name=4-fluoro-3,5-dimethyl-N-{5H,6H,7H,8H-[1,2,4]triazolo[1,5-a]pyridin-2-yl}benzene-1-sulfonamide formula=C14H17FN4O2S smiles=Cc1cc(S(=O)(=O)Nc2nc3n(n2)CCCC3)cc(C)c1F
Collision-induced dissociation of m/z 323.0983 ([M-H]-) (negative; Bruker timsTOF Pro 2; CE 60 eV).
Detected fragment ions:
mz,intensity,formula
123.062,100,C8H8F-
139.057,14,
187.024,10,C8H8FO2S-
163.069,7,
187.030,2,
